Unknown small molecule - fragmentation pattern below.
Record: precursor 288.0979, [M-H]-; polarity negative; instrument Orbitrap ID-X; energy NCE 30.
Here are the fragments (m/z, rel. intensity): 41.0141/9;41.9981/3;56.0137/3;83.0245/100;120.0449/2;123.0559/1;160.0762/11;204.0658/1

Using [M-H]-, the arithmetic 288.0979 + 1.0073 gives 289.1052 Da for M.
The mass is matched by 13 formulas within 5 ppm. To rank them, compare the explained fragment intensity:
C8H16N7O3P -0.2 ppm, 100%
C9H16ClN7O2 -0.8 ppm, 100%
C12H17F2N3OS -3.0 ppm, 100%
C14H15N3O4 -3.7 ppm, 100%
Tied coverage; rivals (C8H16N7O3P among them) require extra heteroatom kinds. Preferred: C14H15N3O4, -3.7 ppm, RDBE 9.
How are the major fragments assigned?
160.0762 C10H10NO-, loss of C4H4N2O3
83.0245 C3H3N2O-, loss of C11H11NO3
41.0141 CHN2-, loss of C13H13NO4
Substructures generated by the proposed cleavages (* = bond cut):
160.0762 *c1cccc(C(=O)NC(*)CC)c1
83.0245 *c1noc(C)n1
All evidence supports C14H15N3O4 with the connectivity CCC(NC(=O)c1cccc(C(=O)O)c1)c1noc(C)n1.
